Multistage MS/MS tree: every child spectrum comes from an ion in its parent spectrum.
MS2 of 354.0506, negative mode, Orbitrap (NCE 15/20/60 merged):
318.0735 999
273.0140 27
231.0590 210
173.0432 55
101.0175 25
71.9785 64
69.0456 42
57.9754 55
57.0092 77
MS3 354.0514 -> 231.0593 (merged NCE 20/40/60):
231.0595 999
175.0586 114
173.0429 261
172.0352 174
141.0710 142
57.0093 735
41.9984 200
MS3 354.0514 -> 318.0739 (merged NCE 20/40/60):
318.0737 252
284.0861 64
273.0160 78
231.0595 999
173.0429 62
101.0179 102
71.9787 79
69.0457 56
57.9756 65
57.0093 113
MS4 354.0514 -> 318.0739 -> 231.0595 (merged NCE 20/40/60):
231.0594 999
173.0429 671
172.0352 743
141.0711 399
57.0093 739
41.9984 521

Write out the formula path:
C15H17ClN3OS2- -(C3H6ClNS)-> C12H11N2OS-
C15H17ClN3OS2- -(ClH)-> C15H16N3OS2- -(C3H5NS)-> C12H11N2OS-
Adduct	[M+Cl]-
Formula	C15H17N3OS2
Smiles	S=C(NCC)NNC(=O)c1csc(C)c1-c1ccccc1
